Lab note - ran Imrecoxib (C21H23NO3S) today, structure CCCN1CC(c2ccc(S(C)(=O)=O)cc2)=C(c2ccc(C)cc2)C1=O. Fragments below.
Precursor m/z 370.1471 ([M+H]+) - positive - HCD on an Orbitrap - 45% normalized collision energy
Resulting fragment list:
peak_list <- data.frame(mz = c(119.0490, 157.0521, 174.0549, 206.1089, 236.0373, 250.0530, 278.0843, 370.1465),
  intensity = c(12, 50, 11, 28, 100, 7, 47, 10),
  ann = c(NA, NA, NA, "C16H14+", "C11H10NO3S+", "C12H12NO3S+", "C14H16NO3S+", "C21H24NO3S+"))
